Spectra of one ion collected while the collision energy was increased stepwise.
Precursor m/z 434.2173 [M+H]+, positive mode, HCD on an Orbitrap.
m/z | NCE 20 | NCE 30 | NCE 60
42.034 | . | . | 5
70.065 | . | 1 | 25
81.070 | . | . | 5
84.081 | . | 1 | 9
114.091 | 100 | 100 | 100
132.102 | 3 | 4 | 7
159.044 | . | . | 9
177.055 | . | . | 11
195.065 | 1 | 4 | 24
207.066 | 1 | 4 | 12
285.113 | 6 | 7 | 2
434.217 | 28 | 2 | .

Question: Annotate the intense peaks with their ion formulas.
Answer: 207.066 C11H11O4+; 195.065 C10H11O4+; 177.055 C10H9O3+; 114.091 C6H12NO+; 70.065 C4H8N+
Question: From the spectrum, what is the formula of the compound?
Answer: C23H31NO7
Question: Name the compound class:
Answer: Isobenzofuranones
Question: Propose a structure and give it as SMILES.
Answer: O=C1OCc2c(C)c(OC)c(CC=C(C)CCC(=O)OCCN3CCOCC3)c(O)c21
Question: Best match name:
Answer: mycophenolate mofetil
